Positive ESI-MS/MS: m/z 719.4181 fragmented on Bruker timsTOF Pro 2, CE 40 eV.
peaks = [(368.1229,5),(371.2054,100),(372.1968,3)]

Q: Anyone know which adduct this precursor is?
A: [2M+Na]+
Q: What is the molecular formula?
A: C18H28N4O3
Q: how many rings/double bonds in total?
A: 7
